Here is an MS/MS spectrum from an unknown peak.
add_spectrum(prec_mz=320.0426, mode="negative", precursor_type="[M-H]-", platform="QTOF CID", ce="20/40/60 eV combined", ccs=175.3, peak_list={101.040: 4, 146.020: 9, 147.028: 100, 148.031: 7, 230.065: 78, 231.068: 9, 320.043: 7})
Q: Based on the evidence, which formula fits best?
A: C15H15NO3S2
Q: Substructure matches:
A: carboxylic acid; amide; thioether; benzene ring; thiophene
Q: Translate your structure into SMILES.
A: Cc1c(C(=O)NC2(C(=O)O)CCSC2)sc2ccccc12
Q: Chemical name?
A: 3-(3-methyl-1-benzothiophene-2-amido)thiolane-3-carboxylic acid
